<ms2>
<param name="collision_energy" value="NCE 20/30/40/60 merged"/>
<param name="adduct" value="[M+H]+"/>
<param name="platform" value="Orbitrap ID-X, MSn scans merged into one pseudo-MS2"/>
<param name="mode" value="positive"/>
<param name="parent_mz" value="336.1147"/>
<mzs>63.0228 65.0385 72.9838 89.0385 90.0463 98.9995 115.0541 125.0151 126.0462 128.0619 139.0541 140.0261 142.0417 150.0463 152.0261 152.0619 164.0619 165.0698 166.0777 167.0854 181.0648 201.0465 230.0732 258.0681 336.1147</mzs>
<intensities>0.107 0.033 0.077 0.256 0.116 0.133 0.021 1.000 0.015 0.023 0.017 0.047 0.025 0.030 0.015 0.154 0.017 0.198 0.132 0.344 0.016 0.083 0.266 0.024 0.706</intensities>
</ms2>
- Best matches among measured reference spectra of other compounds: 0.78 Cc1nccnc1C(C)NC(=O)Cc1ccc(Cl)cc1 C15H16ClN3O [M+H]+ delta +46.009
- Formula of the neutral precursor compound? C21H18ClNO
- How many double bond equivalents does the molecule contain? 13
- SMILES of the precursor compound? O=C(NCc1ccccc1Cl)C(c1ccccc1)c1ccccc1
- Compound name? N-(2-chlorobenzyl)-2,2-diphenylacetamide
